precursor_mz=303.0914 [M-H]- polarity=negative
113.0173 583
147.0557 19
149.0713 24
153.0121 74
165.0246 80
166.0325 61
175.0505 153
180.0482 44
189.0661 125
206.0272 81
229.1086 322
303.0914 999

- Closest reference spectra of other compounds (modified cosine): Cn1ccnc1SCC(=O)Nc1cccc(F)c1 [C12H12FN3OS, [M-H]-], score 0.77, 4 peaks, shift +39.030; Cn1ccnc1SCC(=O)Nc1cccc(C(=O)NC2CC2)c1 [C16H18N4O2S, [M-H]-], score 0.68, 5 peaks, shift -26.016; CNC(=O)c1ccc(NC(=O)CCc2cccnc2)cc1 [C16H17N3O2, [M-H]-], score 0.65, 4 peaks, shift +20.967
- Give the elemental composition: C14H16N4O2S
- Can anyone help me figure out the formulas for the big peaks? 206.0272 C10H8NO2S-, 189.0661 C10H9N2O2-, 175.0505 C9H7N2O2-, 153.0121 C6H5N2OS-, 113.0173 C4H5N2S-
- Moieties: amide; thioether; benzene ring; imidazole
- SMILES: CC(=O)Nc1ccc(NC(=O)CSc2nccn2C)cc1
- Instrument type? Orbitrap ID-X
- CE: 20% (normalized)
